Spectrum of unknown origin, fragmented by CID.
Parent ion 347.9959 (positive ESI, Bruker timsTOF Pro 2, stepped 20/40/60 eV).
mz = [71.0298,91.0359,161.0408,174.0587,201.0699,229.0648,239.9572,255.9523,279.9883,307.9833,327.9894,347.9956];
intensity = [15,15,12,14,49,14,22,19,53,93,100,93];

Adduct [M+H]+ -> M = 347.9959 - 1.0073 = 346.9886 Da
Allowing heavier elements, C12H9BrF3N3O fits at +1.5 ppm (RDBE 8).
Fragment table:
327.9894 C12H9BrF2N3O+, loss of hydrogen fluoride (FH)
307.9833 C12H8BrFN3O+, loss of F2H2
279.9883 C11H8BrFN3+, loss of CH2F2O
239.9572 C8H4BrFN3+, loss of C4H6F2O
201.0699 C11H8FN3+, loss of CH2BrF2O
Identified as N-(5-bromo-6-fluoro-1H-1,3-benzodiazol-2-yl)-1-(difluoromethyl)cyclopropane-1-carboxamide (C12H9BrF3N3O); SMILES: O=C(Nc1nc2cc(Br)c(F)cc2[nH]1)C1(C(F)F)CC1
